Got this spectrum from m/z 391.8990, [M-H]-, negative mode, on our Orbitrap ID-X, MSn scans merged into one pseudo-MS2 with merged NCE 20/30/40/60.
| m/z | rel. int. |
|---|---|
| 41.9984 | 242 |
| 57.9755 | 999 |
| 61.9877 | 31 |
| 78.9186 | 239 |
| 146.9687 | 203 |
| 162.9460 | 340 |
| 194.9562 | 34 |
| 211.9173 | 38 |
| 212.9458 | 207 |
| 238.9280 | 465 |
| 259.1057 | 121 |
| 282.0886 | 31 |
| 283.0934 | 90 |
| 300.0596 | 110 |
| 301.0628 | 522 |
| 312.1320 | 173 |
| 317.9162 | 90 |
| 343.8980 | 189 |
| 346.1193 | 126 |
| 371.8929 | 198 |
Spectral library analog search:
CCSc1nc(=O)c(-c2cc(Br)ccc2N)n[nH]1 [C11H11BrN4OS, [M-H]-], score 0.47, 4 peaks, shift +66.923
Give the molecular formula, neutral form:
C11H9BrFN3OS3
Which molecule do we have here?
N-(4-bromo-2-fluorophenyl)-2-{[3-(methylsulfanyl)-1,2,4-thiadiazol-5-yl]sulfanyl}acetamide
Annotation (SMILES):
c1cc(Br)cc(F)c1NC(=O)CSc1nc(SC)ns1
